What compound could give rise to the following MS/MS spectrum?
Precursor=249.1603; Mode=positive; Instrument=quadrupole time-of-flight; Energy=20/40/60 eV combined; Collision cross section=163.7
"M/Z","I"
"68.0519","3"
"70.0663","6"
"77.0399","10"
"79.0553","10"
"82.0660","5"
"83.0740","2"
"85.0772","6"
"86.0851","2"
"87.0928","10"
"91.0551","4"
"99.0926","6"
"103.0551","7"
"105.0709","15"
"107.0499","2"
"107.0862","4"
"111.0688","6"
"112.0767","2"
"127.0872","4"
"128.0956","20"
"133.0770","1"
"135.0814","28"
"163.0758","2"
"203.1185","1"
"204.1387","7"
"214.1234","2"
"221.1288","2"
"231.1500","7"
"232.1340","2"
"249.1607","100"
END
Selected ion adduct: [M+H]+
Identify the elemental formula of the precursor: C14H21N2O2+
How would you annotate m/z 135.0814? C9H11O+
So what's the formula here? C14H20N2O2
What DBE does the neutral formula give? 6
Deduced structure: CCc1ccc(OCC(=O)N2CCC(N)C2)cc1
Name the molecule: 1-[(3R)-3-aminopyrrolidin-1-yl]-2-(4-ethylphenoxy)ethan-1-one
